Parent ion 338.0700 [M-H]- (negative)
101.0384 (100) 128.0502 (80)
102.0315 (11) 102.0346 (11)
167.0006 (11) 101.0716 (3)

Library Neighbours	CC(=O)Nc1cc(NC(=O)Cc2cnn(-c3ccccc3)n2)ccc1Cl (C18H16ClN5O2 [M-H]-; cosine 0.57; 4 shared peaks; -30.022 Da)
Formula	C18H14ClN3O2
Fragments	167.0006 C7H4ClN2O-; 128.0502 C9H6N-; 102.0346 C7H4N-
Smiles	c1cccc2c(C(=O)Nc3ccc(Cl)c(NC(C)=O)c3)cncc12
Instrument	Bruker timsTOF Pro 2
Collision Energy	60 eV
Ccs	192.8
